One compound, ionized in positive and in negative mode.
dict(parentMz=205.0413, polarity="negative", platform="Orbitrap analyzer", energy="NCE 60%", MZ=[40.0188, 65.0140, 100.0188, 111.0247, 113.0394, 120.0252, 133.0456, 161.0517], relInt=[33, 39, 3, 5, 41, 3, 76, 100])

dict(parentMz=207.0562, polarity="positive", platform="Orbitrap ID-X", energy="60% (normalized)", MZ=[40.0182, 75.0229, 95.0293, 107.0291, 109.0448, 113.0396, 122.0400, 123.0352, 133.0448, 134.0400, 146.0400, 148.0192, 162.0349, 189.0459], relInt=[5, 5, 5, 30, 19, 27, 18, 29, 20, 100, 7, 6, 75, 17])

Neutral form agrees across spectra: 206.0486 from 205.0413 as [M-H]-, 206.0489 from 207.0562 as [M+H]+.
Q: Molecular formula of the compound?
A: C10H7FN2O2
Q: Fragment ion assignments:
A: from the [M-H]- precursor, 161.0517 C9H6FN2-, 65.0140 C3HN2-
Q: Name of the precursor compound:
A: 3-(4-fluorophenyl)-1H-pyrazole-4-carboxylic acid
Q: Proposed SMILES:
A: O=C(O)c1cn[nH]c1-c1ccc(F)cc1
